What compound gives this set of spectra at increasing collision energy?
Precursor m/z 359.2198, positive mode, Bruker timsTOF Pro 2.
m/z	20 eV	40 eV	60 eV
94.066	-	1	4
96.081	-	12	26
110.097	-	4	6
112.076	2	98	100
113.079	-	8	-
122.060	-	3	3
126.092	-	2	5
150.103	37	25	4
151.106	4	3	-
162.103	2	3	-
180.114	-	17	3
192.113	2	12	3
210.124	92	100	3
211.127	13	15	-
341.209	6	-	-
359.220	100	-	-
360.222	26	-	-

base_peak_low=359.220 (C18H27N6O2+); base_peak_high=112.076 (C6H10NO+)
PRECURSOR_TYPE: [M+H]+. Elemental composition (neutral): C18H26N6O2. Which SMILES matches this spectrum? Cc1noc(CC2(O)CCCN(Cc3nnc(C4CC4)n3C3CC3)C2)n1. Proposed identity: 1-[(4,5-dicyclopropyl-4H-1,2,4-triazol-3-yl)methyl]-3-[(3-methyl-1,2,4-oxadiazol-5-yl)methyl]piperidin-3-ol.
